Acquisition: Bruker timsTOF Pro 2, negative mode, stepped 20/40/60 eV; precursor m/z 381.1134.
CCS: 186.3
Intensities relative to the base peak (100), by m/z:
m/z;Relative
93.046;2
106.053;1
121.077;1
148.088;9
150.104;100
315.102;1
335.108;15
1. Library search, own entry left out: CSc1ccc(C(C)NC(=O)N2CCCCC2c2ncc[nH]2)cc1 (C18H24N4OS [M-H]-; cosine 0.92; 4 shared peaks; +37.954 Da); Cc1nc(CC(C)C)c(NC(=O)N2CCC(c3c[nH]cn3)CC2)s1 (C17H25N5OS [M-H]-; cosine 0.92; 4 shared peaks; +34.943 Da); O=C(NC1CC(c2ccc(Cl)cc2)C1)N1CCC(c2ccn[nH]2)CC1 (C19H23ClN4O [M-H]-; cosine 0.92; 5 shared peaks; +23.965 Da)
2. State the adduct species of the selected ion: [M+HCOO]-
3. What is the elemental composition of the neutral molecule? C16H18ClFN4O
4. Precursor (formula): C17H19ClFN4O3-
5. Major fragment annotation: 335.108 C16H17ClFN4O-, 150.104 C8H12N3-, 148.088 C8H10N3-
6. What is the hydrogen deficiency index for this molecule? 9
7. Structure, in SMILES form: O=C(NCc1ccc(Cl)cc1F)N1CCC(c2ccn[nH]2)CC1
